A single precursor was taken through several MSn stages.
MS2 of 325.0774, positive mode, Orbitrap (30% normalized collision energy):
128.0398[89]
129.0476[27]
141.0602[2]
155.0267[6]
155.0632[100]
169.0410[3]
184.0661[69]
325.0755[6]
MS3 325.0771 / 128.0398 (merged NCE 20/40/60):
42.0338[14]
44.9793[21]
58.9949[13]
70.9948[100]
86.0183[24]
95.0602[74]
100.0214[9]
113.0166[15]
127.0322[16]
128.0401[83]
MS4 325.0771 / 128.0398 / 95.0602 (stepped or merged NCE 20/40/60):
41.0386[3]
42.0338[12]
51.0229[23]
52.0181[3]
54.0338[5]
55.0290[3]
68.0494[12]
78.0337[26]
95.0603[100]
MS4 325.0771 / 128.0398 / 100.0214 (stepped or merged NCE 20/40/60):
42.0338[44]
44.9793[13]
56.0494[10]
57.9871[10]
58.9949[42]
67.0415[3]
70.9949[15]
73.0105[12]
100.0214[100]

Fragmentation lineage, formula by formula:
C15H18ClN2O2S+, minus C10H10ClO2 gives C5H8N2S+, minus HS gives C5H7N2+
C15H18ClN2O2S+, minus C10H10ClO2 gives C5H8N2S+, minus CH2N gives C4H6NS+
1. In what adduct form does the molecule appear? [M+H]+
2. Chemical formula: C15H17ClN2O2S
3. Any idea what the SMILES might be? Cc1cc(Cl)ccc1OC(C)C(=O)Nc1nc(C)c(C)s1
